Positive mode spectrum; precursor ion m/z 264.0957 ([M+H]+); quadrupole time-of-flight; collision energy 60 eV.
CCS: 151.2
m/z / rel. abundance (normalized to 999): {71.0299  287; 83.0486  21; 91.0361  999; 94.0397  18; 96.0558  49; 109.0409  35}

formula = C10H12F3N3O2
smiles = Cn1ccnc(NC(=O)C(C)(C)C(F)(F)F)c1=O
name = 3,3,3-trifluoro-2,2-dimethyl-N-(4-methyl-3-oxo-3,4-dihydropyrazin-2-yl)propanamide
